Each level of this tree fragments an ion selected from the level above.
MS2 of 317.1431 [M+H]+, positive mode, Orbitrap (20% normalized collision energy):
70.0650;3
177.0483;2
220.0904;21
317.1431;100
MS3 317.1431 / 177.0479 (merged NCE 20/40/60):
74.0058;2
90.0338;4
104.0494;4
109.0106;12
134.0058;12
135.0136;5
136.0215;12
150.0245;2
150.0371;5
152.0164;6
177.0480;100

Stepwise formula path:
C16H21N4OS+, minus C7H12N2O gives C9H9N2S+
Q: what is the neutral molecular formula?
C16H20N4OS
Which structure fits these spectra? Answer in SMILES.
O=C1NCCCC1N1CCN(c2nsc3ccccc23)CC1
Best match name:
3-[4-(1,2-benzothiazol-3-yl)piperazin-1-yl]piperidin-2-one
